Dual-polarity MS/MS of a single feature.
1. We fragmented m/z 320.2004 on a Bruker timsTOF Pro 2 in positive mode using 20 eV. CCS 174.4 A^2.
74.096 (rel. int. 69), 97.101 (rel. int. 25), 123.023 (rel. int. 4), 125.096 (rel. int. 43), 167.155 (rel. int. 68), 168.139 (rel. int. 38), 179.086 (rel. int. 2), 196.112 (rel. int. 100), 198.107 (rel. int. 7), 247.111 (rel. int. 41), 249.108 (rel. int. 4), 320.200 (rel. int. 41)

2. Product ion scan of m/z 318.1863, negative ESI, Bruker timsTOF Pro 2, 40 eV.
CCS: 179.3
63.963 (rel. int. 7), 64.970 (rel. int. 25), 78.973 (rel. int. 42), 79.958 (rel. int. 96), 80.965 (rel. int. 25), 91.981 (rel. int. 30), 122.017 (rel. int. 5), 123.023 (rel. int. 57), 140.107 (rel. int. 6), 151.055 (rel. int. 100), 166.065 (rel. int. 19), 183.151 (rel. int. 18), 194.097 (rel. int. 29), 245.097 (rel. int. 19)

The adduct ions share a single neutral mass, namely 319.1931 from 320.2004 as [M+H]+, 319.1936 from 318.1863 as [M-H]-.
- Formula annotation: C14H29N3O3S
- Assigned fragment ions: from the [M+H]+ precursor, 247.111 C10H19N2O3S+, 168.139 C10H18NO+, 167.155 C10H19N2+, 125.096 C8H13O+, 74.096 C4H12N+
- Annotated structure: CCN(CC)S(=O)(=O)NCCNC(=O)CC1CCCCC1
